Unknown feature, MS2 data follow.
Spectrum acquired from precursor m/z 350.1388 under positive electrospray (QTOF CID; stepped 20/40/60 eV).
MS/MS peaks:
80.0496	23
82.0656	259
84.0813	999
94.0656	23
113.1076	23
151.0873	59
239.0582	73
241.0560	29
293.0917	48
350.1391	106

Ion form [M+H]+; neutral M computed as 350.1388 - 1.0073 = 349.1315.
For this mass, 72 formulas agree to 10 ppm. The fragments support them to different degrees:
C11H17F2N7O4 +1.5 ppm, 100%
C14H19N7O2S -1.6 ppm, 100%
C16H20ClN5O2 +2.8 ppm, 98%
Coverage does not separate C16H20ClN5O2 from C11H17F2N7O4; the formula is C16H20ClN5O2 (+2.8 ppm, RDBE 9).
Taking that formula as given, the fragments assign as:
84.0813 C5H10N+, loss of C11H11ClN4O2; tetrahydropyridinium (piperidine type)
82.0656 C5H8N+, loss of C11H13ClN4O2
Each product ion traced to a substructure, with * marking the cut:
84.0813 *C1CCNCC1
82.0656 *C1CCNCC1
What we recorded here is N-(3-chloro-2-ethoxyphenyl)-1-(piperidin-4-yl)-1H-1,2,3-triazole-4-carboxamide, with formula C16H20ClN5O2 and SMILES c1c(C(=O)Nc2cccc(Cl)c2OCC)nnn1C1CCNCC1.
